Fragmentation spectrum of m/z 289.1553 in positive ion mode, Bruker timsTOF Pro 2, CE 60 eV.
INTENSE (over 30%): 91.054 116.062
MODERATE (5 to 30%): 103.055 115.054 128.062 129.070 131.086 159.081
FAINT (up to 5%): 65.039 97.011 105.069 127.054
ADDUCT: [M+H]+
NEUTRAL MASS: 288.1474
PRECURSOR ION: C16H21N2O3+
FRAGMENTS: 159.081 C11H11O+, 131.086 C10H11+, 129.070 C10H9+, 128.062 C10H8+, 116.062 C9H8+, 115.054 C9H7+, 103.055 C8H7+, 91.054 C7H7+
DIAGNOSTIC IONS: 91.054 = benzyl/tropylium
FORMULA: C16H20N2O3
RDBE: 8
GROUPS: amide, benzene ring, morpholine
SMILES: NC(=O)C1CN(C(=O)c2ccc3c(c2)CCCC3)CCO1
